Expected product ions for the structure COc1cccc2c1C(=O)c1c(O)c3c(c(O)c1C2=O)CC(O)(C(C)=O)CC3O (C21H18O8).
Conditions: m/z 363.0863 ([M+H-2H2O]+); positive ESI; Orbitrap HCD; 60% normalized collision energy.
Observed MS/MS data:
321.0762,12% C19H13O5+
306.0912,8%
306.0522,100% C18H10O5+
305.0448,10% C18H9O5+
247.0763,12%
135.0438,21% C8H7O2+
121.0645,12% C8H9O+
43.0176,25% C2H3O+
